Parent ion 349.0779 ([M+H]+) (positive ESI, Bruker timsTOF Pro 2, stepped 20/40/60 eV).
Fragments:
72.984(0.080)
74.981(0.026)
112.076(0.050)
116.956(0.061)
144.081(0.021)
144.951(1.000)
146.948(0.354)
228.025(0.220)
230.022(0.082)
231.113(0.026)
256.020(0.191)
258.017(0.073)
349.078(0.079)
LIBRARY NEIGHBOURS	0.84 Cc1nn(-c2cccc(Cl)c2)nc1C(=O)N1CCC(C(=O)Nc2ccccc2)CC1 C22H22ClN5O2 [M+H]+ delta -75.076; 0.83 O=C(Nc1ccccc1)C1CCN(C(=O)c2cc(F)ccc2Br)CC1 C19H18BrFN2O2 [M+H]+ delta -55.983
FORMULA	C17H17ClN2O2S
FRAGMENTS	256.020 C11H11ClNO2S+; 228.025 C10H11ClNOS+; 144.951 C5H2ClOS+
SMILES	O=C(Nc1ccccc1)C1CCN(C(=O)c2ccc(Cl)s2)CC1
